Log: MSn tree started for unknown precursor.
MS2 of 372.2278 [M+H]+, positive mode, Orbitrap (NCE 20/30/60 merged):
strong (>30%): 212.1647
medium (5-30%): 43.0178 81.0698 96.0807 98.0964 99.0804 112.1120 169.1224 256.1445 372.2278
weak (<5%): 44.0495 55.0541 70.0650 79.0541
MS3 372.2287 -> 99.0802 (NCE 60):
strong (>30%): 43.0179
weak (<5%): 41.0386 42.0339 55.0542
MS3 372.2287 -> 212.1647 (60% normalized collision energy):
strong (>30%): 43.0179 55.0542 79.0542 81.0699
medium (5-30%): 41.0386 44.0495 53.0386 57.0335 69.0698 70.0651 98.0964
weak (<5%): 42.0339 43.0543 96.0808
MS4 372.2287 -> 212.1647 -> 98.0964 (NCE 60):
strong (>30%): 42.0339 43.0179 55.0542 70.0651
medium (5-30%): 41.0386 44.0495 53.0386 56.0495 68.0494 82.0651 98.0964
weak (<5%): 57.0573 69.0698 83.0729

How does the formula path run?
C21H30N3O3+ -(C15H19N3O2)-> C6H11O+
C21H30N3O3+ -(C9H8N2O)-> C12H22NO2+ -(C6H10O2)-> C6H12N+
formula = C21H29N3O3
smiles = Cc1ccc(-c2nnc(CN3CCC(OCC4CCCCO4)CC3)o2)cc1
